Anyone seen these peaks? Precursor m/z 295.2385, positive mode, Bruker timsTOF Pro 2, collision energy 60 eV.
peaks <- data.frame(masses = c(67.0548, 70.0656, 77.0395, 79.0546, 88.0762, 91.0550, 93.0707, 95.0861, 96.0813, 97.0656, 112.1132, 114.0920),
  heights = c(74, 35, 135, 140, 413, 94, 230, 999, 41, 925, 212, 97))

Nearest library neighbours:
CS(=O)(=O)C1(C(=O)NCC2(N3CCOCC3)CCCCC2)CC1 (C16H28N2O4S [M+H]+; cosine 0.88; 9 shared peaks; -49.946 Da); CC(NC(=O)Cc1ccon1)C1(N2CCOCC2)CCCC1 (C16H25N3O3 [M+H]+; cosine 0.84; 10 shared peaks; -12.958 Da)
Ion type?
[M+H]+
Formulas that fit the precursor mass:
C17H30N2O2 (+1.7 ppm), C12H31ClN6 (+4.6 ppm), C10H27FN8O (+6.9 ppm); 6 CHNOPSFCl formulas within 10 ppm
What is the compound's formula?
C17H30N2O2
Which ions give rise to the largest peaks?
114.0920 C6H12NO+; 112.1132 C7H14N+; 97.0656 C6H9O+; 95.0861 C7H11+; 93.0707 C7H9+; 88.0762 C4H10NO+; 79.0546 C6H7+; 77.0395 C6H5+
Best-matching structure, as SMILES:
CC1(C)CC1C(=O)NCC1(N2CCOCC2)CCCCC1
